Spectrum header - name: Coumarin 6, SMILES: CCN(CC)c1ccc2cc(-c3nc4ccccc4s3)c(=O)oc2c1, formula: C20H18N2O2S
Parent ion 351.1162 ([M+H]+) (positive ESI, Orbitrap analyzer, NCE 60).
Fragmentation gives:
351.1169 (130, C20H19N2O2S+), 321.0699 (90, C18H13N2O2S+), 307.0542 (999, C17H11N2O2S+), 293.0511 (62), 279.0594 (79, C16H11N2OS+), 263.0641 (53, C16H11N2S+), 251.0644 (32, C15H11N2S+), 224.0533 (22), 223.0454 (68)
